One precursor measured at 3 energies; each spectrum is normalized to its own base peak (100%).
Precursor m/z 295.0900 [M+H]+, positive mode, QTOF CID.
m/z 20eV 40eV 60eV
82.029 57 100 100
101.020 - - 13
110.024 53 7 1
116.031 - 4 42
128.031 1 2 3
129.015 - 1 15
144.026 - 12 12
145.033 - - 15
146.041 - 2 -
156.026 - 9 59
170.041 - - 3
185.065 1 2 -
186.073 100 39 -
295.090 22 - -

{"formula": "C14H12F2N2O3", "smiles": "CC1CN(C(=O)Cc2ccon2)c2cc(F)c(F)cc2O1"}
